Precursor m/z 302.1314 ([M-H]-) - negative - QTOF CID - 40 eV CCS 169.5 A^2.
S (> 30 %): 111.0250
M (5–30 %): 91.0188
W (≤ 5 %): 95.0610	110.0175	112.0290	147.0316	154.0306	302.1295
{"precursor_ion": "C16H17FN3O2-", "formula": "C16H18FN3O2", "rdbe": "9", "smiles": "Cc1c(C2CCCN2C(=O)c2c(O)cccc2F)cnn1C", "name": "2-[2-(1,5-dimethyl-1H-pyrazol-4-yl)pyrrolidine-1-carbonyl]-3-fluorophenol"}
